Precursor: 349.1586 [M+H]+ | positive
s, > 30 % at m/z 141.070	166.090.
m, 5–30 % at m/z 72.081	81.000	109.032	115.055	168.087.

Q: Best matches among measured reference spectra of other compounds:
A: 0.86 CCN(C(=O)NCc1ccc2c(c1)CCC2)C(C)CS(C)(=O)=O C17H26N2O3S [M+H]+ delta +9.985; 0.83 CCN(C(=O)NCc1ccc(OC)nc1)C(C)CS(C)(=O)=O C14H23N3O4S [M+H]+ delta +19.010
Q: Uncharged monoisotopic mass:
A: 348.1508
Q: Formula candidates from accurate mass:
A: C13H27F3N2OS2 (-1.1 ppm), C18H24N2O3S (+1.6 ppm), C17H26ClFO4 (+2.8 ppm), C16H26FO5P (+3.3 ppm); 68 CHNOPSFCl formulas within 10 ppm
Q: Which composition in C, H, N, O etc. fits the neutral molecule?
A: C18H24N2O3S
Q: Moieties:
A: sulfone; urea; benzene ring
Q: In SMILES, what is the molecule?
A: CCS(=O)(=O)CC(C)N(C)C(=O)NCc1cccc2ccccc12
Q: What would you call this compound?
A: 3-[1-(ethanesulfonyl)propan-2-yl]-3-methyl-1-[(naphthalen-1-yl)methyl]urea
Q: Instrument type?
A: Bruker timsTOF Pro 2
Q: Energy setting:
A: stepped 20/40/60 eV
Q: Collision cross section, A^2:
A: 181.6
